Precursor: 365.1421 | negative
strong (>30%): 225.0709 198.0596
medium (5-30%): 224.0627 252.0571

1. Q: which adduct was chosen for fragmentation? [M-H]-
2. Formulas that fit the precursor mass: C20H19FN4O2 (+0.5 ppm), C11H22N6O8 (-1.5 ppm), C12H26N6O3S2 (-3.8 ppm), C17H25F3O3S (+4.7 ppm), C20H28ClO2P (-5.9 ppm); 83 CHNOPSFCl formulas within 10 ppm
3. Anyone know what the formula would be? C20H19FN4O2
4. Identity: N-[4-(5-fluoro-1H-1,3-benzodiazol-2-yl)phenyl]-1-methyl-2-oxopiperidine-4-carboxamide
5. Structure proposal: CN1CCC(C(=O)Nc2ccc(-c3nc4cc(F)ccc4[nH]3)cc2)CC1=O
6. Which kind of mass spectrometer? Bruker timsTOF Pro 2
7. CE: 60 eV
8. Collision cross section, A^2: 207.9
